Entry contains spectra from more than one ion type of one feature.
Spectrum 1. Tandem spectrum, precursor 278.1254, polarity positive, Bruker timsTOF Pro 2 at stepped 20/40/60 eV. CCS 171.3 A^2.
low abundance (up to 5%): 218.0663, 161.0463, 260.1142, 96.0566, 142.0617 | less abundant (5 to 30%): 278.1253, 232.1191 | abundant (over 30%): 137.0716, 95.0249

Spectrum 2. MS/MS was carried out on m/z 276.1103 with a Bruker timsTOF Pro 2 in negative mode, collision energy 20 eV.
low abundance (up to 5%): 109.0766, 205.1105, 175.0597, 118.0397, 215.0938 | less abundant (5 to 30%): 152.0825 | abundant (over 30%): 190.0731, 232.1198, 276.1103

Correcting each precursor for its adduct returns 277.1181 from 278.1254 as [M+H]+, 277.1176 from 276.1103 as [M-H]-.
Which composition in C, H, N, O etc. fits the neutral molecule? C12H15N5O3. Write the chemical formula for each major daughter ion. from the [M-H]- precursor, 232.1198 C11H14N5O-, 190.0731 C8H8N5O-, 152.0825 C7H10N3O-, 109.0766 C6H9N2-. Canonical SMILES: CC(C)n1ccc(C(=O)Nc2cnn(CC(=O)O)c2)n1.
